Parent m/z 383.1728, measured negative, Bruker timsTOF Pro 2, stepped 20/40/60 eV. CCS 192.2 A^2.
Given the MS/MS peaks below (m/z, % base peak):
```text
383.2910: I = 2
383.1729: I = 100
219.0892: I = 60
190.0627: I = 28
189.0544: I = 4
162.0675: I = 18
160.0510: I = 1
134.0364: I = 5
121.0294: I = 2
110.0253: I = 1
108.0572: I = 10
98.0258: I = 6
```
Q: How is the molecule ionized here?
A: [M-H]-
Q: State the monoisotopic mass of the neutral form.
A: 384.1798
Q: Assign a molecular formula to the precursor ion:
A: C20H23N4O4-
Q: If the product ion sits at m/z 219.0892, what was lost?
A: C10H12O2
Q: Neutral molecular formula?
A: C20H24N4O4
Q: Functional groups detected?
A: amide; lactam; methoxy; benzene ring; pyridine
Q: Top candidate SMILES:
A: COc1ccc(CCN2CC(C(=O)Nc3ccc(N)nc3)CC2=O)cc1OC
